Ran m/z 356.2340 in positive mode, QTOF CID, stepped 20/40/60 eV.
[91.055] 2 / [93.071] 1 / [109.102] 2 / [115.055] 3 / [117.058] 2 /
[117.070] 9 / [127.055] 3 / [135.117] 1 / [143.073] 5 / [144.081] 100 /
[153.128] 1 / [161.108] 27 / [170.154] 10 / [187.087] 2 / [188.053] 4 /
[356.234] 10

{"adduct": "[M+H]+", "neutral_mass": "355.2260", "formula": "C21H29N3O2", "precursor_ion": "C21H30N3O2+", "fragments": "170.154 C10H20NO+; 161.108 C10H13N2+; 144.081 C10H10N+", "smiles": "O=C(NCCc1cccc2[nH]ccc12)NC1CCC2(CCOCC2)CC1"}
